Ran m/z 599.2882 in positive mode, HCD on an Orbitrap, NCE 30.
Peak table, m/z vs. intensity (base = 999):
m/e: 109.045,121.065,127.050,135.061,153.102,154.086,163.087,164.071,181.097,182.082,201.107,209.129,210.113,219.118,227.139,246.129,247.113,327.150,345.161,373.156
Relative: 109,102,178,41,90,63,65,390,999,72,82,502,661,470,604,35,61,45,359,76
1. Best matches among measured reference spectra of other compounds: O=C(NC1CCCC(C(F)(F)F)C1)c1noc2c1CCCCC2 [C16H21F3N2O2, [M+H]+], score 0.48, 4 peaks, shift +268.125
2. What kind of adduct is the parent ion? [M+H]+
3. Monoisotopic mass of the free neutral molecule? 598.2803
4. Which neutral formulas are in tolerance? C23H41ClF2N8O6 (+0.6 ppm), C31H39FN4O7 (+1.1 ppm), C28H39N8O5P (+4.7 ppm); 254 CHNOPSFCl formulas within 5 ppm
5. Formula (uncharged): C31H39FN4O7
6. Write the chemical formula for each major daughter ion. 227.139 C11H19N2O3+, 210.113 C11H16NO3+, 181.097 C9H13N2O2+
7. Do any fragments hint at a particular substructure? 109.045 = fluorobenzyl
8. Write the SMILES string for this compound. CCOC(=O)C=CC(CC1CCNC1=O)NC(=O)C(CC(=O)C(NC(=O)c1cc(C)on1)C(C)C)Cc1ccc(F)cc1
9. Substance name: Rupintrivir
